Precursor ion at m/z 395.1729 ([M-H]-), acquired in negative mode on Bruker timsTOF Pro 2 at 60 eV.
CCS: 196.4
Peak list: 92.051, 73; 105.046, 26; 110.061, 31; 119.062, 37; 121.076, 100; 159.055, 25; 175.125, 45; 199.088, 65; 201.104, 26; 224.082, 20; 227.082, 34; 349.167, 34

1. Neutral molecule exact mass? 396.1798
2. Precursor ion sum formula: C21H23N4O4-
3. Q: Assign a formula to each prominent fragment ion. 199.088 C12H11N2O-, 175.125 C11H15N2-, 121.076 C7H9N2-, 119.062 C7H7N2-, 92.051 C6H6N-
4. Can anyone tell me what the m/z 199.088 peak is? C12H11N2O-
5. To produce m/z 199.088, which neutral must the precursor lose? C9H12N2O3
6. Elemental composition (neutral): C21H24N4O4
7. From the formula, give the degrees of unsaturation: 12
8. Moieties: carboxylic acid; amide; benzene ring; piperidine; pyrazole
9. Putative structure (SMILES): Cn1nc(C(=O)Nc2cccc(C(=O)N3CCCCC3C(=O)O)c2)cc1C1CC1
